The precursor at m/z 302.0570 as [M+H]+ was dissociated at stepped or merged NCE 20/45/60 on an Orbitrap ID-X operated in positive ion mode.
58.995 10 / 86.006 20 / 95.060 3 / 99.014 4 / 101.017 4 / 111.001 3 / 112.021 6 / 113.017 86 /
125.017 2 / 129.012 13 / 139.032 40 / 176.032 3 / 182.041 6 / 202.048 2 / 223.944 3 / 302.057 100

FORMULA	C12H10F3N3OS
FRAGMENTS	139.032 C6H7N2S+; 113.017 C4H5N2S+; 86.006 C3H4NS+
GROUPS	pyridine; thiazole; trifluoromethyl
SMILES	FC(F)(F)c1cc(OC2CN(c3nccs3)C2)ccn1
